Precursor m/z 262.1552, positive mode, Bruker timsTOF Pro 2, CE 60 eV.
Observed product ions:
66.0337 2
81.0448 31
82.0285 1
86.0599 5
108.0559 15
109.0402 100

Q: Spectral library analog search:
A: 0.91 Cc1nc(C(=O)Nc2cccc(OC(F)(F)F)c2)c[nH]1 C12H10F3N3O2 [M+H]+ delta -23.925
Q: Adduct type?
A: [M+H-CH3OH]+
Q: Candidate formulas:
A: C15H23N3O3 (+0.7 ppm), C9H24N7O2P (+4.2 ppm), C14H28ClNO3 (-5.6 ppm), C13H22F3N3O (+9.0 ppm); 14 CHNOPSFCl formulas within 10 ppm
Q: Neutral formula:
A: C15H23N3O3
Q: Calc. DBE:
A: 6
Q: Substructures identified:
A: amide, methoxy, morpholine, imidazole
Q: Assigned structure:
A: COC1CCCC1C1COCCN1C(=O)c1c[nH]c(C)n1
